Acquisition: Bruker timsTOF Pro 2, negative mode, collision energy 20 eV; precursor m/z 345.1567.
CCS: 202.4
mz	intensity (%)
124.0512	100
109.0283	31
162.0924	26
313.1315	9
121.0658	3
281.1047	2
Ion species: [M-H]-
Elemental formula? C17H22N4O4
Report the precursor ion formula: C17H21N4O4-
Total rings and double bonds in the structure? 9
Canonical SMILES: CCOc1ccc(C(COC)NC(=O)Nc2cncnc2OC)cc1
